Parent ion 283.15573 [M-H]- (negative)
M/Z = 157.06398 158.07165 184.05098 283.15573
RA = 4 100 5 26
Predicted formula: C16H20N4O. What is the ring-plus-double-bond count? 9. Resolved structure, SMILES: O=C(CCC1CCNC1)Nc1ccc(-n2cccn2)cc1. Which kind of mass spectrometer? Orbitrap ID-X. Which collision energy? 45% (normalized).
